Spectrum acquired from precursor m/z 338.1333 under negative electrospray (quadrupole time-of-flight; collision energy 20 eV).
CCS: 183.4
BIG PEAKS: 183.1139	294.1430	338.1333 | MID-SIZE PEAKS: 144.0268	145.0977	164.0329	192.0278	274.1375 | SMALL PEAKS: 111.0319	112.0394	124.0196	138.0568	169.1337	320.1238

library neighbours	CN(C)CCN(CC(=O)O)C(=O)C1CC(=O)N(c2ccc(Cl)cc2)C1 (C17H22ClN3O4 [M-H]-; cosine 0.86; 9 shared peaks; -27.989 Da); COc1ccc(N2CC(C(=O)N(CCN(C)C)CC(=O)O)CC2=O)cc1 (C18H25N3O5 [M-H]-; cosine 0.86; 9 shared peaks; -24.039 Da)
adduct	[M-H]-
formula	C13H20F3N3O4
precursor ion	C13H19F3N3O4-
groups	carboxylic acid, amide, lactam, tertiary amine, trifluoromethyl
smiles	FC(F)(F)CN1CC(C(=O)N(CCN(C)C)CC(=O)O)CC1=O
name	2-{N-[2-(dimethylamino)ethyl]-1-[5-oxo-1-(2,2,2-trifluoroethyl)pyrrolidin-3-yl]formamido}acetic acid
